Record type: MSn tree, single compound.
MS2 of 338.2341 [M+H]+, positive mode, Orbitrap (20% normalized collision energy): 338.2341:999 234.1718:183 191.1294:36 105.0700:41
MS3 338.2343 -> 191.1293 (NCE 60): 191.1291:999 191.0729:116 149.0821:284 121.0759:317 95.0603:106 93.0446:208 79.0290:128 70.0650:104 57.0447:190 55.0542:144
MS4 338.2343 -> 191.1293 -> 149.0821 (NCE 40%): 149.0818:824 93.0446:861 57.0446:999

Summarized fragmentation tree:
C20H28N5+ -(C10H13N)-> C10H15N4+ -(C3H6)-> C7H9N4+
1. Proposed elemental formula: C20H27N5
2. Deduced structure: C1CN(c2cc(N3CCCC3)ncn2)CCN1C(C)c1ccccc1
3. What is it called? 4-[4-(1-phenylethyl)piperazin-1-yl]-6-(pyrrolidin-1-yl)pyrimidine
